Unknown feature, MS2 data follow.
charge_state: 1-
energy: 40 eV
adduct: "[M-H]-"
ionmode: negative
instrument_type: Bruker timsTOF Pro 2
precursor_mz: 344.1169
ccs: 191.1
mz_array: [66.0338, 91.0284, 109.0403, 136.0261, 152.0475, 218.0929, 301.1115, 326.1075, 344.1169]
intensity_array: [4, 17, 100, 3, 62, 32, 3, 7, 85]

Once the [M-H]- adduct is accounted for, M = 344.1169 + 1.0073 = 345.1242 Da.
Formula: C18H20ClN3O2, -0.7 ppm, RDBE 10 (one of 64 candidates at 10 ppm).
Interpreting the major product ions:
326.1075 C18H17ClN3O-, loss of water (H2O)
218.0929 C11H12N3O2-, loss of C7H7Cl
109.0403 C5H5N2O-, loss of C13H14ClNO
91.0284 C5H3N2-, loss of C13H16ClNO2
66.0338 C4H4N-, loss of C14H15ClN2O2
Likely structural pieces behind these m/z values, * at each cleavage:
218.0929 *C1(C)CCCN1C(=O)c1ccc(C(N)=O)[nH]1
109.0403 *c1ccc(C(N)=O)[nH]1
66.0338 *c1ccc(*)[nH]1
Identified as O=C(c1ccc(C(N)=O)[nH]1)N1CCCC1(C)Cc1cccc(Cl)c1 (molecular formula C18H20ClN3O2).
